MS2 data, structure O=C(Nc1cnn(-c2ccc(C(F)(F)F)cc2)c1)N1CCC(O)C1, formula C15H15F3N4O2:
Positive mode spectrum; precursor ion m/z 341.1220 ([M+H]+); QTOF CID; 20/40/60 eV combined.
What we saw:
341.123 999 <C15H16F3N4O2+>; 254.054 293 <C11H7F3N3O+>; 70.065 237 <C4H8N+>; 88.076 206 <C4H10NO+>; 114.055 158 <C5H8NO2+>; 199.048 66;
172.037 62; 86.024 50 <C3H4NO2+>; 211.048 50 <C10H6F3N2+>; 145.026 44 <C7H4F3+>; 226.058 24 <C10H7F3N3+>; 323.112 22 <C15H14F3N4O+>
Ion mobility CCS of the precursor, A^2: 185.2
